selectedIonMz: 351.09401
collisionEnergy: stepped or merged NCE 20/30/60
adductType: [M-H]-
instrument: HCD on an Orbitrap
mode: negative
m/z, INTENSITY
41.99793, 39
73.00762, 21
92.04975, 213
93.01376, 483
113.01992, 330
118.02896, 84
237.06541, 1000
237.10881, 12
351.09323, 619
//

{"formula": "C20H14F2N2O2", "smiles": "O=C(Nc1ccccc1)c1ccc(NC(=O)c2cc(F)ccc2F)cc1"}
